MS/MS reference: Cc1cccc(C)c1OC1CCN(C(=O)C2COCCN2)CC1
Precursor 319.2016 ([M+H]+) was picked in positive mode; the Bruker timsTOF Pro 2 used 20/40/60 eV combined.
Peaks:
84.081:17[C5H10N+] 86.061:100[C4H8NO+] 206.154:55[C13H20NO+] 319.202:33[C18H27N2O3+]
CCS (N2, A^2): 186.4
